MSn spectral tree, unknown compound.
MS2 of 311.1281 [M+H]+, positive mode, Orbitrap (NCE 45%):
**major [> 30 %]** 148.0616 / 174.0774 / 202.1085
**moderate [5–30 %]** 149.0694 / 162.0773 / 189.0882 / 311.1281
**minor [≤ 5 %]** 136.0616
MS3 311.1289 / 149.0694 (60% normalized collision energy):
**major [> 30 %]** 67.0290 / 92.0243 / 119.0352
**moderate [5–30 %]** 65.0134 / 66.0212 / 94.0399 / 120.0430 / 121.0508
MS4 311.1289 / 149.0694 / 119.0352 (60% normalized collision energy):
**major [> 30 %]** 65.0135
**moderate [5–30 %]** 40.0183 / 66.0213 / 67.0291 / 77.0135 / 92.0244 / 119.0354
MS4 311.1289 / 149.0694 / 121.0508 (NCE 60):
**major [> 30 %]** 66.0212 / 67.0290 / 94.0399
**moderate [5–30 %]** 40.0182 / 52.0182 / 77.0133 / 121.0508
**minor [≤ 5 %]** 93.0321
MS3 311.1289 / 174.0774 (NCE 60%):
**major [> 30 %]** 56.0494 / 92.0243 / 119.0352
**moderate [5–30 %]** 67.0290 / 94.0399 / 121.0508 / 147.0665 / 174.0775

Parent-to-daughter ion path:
C12H19N6O2S+, minus C6H12NO2S gives C6H7N5+, minus CH4N gives C5H3N4+
C12H19N6O2S+, minus C6H12NO2S gives C6H7N5+, minus CH2N gives C5H5N4+
C12H19N6O2S+, minus C4H11NO2S gives C8H8N5+
Formula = C12H18N6O2S
Smiles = n1c[nH]c2c(N3CCC(NS(=O)(=O)CC)CC3)ncnc12
